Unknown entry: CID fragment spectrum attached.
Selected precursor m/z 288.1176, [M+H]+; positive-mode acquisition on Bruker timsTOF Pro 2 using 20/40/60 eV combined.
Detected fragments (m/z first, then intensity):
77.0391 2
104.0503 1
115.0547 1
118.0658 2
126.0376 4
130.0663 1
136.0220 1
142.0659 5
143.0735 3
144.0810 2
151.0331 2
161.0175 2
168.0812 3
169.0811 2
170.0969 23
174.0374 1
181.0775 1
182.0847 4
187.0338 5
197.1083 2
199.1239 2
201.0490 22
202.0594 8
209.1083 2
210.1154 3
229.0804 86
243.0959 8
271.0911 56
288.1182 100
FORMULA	C15H17N3OS
SMILES	c12c(nc(SCC(N)=O)n1-c1ccccc1)CCCC2
